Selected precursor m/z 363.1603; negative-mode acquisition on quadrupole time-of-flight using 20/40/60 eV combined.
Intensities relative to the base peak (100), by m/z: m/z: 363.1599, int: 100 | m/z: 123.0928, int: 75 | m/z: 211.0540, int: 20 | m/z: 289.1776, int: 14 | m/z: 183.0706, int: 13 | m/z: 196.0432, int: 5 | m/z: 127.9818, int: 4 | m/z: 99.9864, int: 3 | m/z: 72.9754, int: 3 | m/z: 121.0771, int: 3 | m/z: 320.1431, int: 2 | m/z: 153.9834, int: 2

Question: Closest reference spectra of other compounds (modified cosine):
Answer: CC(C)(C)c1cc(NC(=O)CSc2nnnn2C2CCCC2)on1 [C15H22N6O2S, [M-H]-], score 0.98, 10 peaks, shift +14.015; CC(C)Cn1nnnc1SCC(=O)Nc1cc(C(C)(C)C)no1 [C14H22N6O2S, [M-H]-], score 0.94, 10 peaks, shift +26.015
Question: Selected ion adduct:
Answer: [M-H]-
Question: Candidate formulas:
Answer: C16H24N6O2S (-1.6 ppm), C15H28F4O3S (-5.4 ppm), C13H25ClF4N4O (+6.2 ppm), C15H29ClN4O2S (-6.6 ppm), C20H28O4S (-8.9 ppm); 70 CHNOPSFCl formulas within 10 ppm
Question: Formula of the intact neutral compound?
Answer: C16H24N6O2S
Question: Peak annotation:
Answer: 211.0540 C9H11N2O2S-; 196.0432 C9H10NO2S-; 183.0706 C7H11N4S-; 123.0928 C7H11N2-
Question: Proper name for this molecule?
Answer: N-(3-tert-butyl-1,2-oxazol-5-yl)-2-[(1-cyclohexyl-1H-1,2,3,4-tetrazol-5-yl)sulfanyl]acetamide
Question: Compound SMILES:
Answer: CC(C)(C)c1cc(NC(=O)CSc2nnnn2C2CCCCC2)on1
